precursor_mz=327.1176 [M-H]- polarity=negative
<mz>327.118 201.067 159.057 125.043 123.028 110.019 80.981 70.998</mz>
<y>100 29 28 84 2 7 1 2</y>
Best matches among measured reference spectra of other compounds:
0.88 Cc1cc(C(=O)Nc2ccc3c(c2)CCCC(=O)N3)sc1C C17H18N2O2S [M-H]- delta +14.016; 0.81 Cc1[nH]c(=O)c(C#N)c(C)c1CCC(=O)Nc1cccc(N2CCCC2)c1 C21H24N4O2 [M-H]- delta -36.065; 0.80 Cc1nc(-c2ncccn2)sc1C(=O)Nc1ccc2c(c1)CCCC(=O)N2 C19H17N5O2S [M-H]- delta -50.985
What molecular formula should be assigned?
C18H20N2O2S
Can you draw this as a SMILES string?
CCc1sc(C(=O)Nc2ccc3c(c2)CCN3C(C)=O)cc1C
Instrument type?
Bruker timsTOF Pro 2
Collision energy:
20/40/60 eV combined
CCS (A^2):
190.8
